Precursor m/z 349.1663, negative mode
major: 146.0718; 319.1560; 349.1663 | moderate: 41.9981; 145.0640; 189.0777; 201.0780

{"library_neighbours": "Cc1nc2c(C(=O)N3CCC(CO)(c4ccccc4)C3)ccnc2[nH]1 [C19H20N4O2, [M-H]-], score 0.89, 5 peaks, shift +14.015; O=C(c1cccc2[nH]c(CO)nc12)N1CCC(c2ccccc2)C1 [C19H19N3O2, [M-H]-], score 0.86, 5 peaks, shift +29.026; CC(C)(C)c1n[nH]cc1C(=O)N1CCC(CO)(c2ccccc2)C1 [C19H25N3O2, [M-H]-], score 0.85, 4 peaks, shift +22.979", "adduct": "[M-H]-", "neutral_mass": "350.1743", "candidate_formulas": "C16H27FO7 (-1.4 ppm), C20H22N4O2 (-2.0 ppm), C14H27ClF4N2O (-3.5 ppm), C13H22N10S (-4.0 ppm); 25 CHNOPSFCl formulas within 5 ppm", "formula": "C20H22N4O2", "fragments": "319.1560 C19H19N4O-, 201.0780 C10H9N4O-, 189.0777 C9H9N4O-, 146.0718 C8H8N3-, 145.0640 C8H7N3-, 41.9981 CNO-", "diagnostic_ions": "41.9981 = cyanate", "rdbe": "12", "smiles": "Cc1[nH]nc2nc(C)cc(C(=O)N3CCC(CO)(c4ccccc4)C3)c12", "instrument": "Orbitrap ID-X", "collision_energy": "NCE 20/30/60 merged"}
